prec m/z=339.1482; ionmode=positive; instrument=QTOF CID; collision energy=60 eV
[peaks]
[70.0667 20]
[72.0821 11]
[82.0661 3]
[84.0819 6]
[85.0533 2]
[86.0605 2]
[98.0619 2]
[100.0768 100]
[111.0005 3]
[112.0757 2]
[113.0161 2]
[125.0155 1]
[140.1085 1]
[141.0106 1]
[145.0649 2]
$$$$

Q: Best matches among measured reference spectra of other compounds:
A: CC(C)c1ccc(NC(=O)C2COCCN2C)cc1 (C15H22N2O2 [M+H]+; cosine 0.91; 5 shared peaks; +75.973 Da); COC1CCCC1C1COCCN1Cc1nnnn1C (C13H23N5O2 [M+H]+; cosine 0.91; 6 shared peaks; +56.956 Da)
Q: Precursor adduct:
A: [M+H]+
Q: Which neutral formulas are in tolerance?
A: C17H23ClN2O3 (+3.6 ppm), C11H21F2N6O2P (-6.6 ppm), C11H18N10OS (+6.9 ppm); 54 CHNOPSFCl formulas within 10 ppm
Q: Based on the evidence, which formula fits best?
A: C17H23ClN2O3
Q: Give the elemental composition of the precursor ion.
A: C17H24ClN2O3+
Q: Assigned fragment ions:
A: 100.0768 C5H10NO+, 72.0821 C4H10N+, 70.0667 C4H8N+
Q: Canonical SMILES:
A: CN1CCOC(C(=O)N2CCC(Oc3ccccc3Cl)CC2)C1
